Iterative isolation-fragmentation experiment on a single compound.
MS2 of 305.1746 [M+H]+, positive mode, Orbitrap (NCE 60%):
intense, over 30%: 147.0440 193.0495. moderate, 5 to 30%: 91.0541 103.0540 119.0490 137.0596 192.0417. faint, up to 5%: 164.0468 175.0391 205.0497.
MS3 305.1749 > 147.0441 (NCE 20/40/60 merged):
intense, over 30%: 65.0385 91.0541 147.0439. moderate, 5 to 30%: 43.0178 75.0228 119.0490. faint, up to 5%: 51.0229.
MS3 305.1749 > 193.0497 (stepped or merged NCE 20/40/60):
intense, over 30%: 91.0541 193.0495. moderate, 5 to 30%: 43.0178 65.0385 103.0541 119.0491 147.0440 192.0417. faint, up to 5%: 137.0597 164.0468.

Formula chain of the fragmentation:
C18H25O4+ -(C9H18O2)-> C9H7O2+
C18H25O4+ -(C8H16)-> C10H9O4+
Which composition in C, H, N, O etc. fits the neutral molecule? C18H24O4. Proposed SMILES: CCCCOc1ccc2c(C)cc(=O)oc2c1OCCCC.
